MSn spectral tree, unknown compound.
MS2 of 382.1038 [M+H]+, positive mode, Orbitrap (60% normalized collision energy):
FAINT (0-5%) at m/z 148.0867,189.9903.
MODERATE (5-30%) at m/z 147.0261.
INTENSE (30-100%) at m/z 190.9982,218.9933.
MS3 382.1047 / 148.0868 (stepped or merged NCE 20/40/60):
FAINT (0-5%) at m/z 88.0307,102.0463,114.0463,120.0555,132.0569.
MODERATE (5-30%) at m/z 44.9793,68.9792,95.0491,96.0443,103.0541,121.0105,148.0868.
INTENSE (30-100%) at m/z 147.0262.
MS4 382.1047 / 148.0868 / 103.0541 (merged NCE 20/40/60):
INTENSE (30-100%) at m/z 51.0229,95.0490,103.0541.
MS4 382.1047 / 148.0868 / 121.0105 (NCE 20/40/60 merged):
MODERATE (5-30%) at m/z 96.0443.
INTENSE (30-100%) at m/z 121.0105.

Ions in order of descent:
C20H20N3OS2+, minus C12H10OS2 gives C8H10N3+, minus H3N3 gives C8H7+
Q: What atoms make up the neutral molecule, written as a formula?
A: C20H19N3OS2
Q: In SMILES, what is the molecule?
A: O=C(c1cc2c(s1)-c1ccsc1CC2)N1CCN(c2ccccn2)CC1
